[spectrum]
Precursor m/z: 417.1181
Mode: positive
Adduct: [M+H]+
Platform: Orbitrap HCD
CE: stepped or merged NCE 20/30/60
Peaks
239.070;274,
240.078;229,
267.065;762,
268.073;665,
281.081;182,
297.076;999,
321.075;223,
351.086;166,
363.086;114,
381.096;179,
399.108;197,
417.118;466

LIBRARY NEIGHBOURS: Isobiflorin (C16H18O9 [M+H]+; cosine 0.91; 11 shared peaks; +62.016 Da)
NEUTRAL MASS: 416.1107
FORMULA: C21H20O9
RDBE: 12
CLASS: Isoflavonoid C-glycosides
NP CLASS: Shikimates and Phenylpropanoids; Isoflavonoids
SMILES: O=c1c(-c2ccc(O)cc2)coc2c(C3OC(CO)C(O)C(O)C3O)c(O)ccc12
NAME: Puerarin
MAIN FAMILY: Fabaceae
